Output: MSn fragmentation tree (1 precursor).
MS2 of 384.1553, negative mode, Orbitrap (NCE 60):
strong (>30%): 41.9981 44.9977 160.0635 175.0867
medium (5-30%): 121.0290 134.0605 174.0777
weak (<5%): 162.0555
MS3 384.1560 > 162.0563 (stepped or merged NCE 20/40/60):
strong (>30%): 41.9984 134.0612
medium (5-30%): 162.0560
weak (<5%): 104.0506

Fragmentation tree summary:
C20H22N3O5- -(C11H14N2O3)-> C9H8NO2-
What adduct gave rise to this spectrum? [M+HCOO]-
Chemical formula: C19H21N3O3
Give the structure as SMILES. C(NC(=O)Nc1ccc2c(c1)CCC(=O)N2C)C(O)c1ccccc1
